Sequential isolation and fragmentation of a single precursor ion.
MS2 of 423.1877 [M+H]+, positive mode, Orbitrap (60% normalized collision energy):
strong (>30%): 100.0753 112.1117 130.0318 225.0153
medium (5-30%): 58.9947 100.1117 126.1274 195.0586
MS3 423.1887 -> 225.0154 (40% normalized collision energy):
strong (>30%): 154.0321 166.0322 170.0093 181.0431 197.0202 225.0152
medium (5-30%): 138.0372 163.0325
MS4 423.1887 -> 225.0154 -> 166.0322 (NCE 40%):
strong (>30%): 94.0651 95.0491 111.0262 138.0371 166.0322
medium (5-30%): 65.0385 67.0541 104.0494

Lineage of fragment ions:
C20H31N4O2S2+ -(C11H22N2O)-> C9H9N2OS2+ -(CHNS)-> C8H8NOS+
What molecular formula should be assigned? C20H30N4O2S2. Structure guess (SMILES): C(SC(C)C(=O)NCCN1CCCC(C)C1)c1nc2sc(C)c(C)c2c(=O)[nH]1.
